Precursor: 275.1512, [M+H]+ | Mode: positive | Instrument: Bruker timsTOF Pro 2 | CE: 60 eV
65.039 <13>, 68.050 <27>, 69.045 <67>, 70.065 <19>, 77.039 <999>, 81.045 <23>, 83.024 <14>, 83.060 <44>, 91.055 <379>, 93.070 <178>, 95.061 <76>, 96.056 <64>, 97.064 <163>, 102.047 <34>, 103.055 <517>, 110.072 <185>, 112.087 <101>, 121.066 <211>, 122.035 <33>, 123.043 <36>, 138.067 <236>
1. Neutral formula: C14H18N4O2
2. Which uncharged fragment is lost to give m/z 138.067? C8H11NO
3. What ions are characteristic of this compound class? 91.055 = benzyl/tropylium; 77.039 = phenyl
4. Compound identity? 3-(1,5-dimethyl-1H-pyrazol-3-yl)-1-[2-(4-hydroxyphenyl)ethyl]urea
5. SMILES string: Cc1cc(NC(=O)NCCc2ccc(O)cc2)nn1C
